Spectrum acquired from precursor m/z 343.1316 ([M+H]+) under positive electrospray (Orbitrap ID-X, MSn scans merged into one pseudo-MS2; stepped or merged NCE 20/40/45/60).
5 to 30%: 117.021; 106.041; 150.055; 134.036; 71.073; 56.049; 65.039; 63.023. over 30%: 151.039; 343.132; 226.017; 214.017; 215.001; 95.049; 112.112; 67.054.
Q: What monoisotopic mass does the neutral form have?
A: 342.1249
Q: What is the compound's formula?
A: C15H22N2O5S
Q: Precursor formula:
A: C15H23N2O5S+
Q: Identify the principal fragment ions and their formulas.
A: 226.017 C9H8NO4S+; 214.017 C8H8NO4S+; 151.039 C8H7O3+
Q: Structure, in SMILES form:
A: COc1ccc(C(=O)O)c(S(=O)(=O)NCC2CC(N(C)C)C2)c1
